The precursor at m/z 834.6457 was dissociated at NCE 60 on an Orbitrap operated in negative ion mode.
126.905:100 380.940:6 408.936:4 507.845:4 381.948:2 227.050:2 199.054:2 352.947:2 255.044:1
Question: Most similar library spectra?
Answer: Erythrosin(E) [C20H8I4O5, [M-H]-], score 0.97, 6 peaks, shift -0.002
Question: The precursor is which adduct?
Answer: [M-H]-
Question: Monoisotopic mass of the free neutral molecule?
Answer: 835.6551
Question: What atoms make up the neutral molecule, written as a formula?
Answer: C20H8I4O5
Question: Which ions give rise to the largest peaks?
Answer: 126.905 I-
Question: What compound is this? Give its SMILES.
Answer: O=C1OC2(c3ccccc31)c1cc(I)c(O)c(I)c1Oc1c2cc(I)c(O)c1I
Question: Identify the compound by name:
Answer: Erythrosin B
